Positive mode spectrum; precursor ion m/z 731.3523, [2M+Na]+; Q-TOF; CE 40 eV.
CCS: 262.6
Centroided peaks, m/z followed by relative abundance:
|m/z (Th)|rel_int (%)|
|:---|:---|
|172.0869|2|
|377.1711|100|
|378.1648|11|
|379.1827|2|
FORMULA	C18H22N6O2
SMILES	Cc1ccnc(-c2noc(CNC3CCOC3c3cnn(C)c3C)n2)c1
